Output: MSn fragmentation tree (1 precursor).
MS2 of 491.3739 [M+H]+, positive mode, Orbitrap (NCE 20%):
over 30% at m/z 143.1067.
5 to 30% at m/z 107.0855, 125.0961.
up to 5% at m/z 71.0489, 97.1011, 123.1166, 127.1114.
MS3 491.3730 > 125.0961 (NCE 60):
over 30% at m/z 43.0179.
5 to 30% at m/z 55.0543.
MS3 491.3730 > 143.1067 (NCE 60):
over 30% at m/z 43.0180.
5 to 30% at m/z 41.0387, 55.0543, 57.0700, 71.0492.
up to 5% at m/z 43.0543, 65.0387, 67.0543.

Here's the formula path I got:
C30H51O5+ -(C22H38O4)-> C8H13O+
C30H51O5+ -(C22H36O3)-> C8H15O2+
Q: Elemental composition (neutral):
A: C30H50O5
Q: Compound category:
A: Prenol lipids / Terpene glycosides
Q: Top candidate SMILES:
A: CC(C)(O)C1CCC(C)(C2C(O)CC3(C)C4CC(O)C5C(C)(C)C(O)CCC56CC46CCC23C)O1
Q: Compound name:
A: Cycloastragenol
